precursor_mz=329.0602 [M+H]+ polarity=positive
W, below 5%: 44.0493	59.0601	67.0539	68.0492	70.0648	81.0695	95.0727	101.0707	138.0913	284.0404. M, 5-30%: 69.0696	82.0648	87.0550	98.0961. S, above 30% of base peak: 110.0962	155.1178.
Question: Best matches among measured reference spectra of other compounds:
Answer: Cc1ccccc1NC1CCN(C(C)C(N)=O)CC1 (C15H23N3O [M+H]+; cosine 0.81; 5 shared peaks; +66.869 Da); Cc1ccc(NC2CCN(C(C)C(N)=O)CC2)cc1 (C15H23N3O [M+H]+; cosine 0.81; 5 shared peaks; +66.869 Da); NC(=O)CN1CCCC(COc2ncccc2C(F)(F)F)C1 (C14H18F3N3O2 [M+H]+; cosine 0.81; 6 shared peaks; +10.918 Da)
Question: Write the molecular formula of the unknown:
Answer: C12H17BrN4O2
Question: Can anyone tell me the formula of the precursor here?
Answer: C12H18BrN4O2+
Question: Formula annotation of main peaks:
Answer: 155.1178 C8H15N2O+, 110.0962 C7H12N+, 98.0961 C6H12N+, 87.0550 C3H7N2O+, 69.0696 C5H9+
Question: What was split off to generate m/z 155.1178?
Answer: C4H3BrN2O
Question: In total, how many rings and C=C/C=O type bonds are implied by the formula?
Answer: 6
Question: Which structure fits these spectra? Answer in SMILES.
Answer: NC(=O)CN1CCC(COc2ncc(Br)cn2)CC1
Question: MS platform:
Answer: Orbitrap ID-X
Question: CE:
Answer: NCE 60
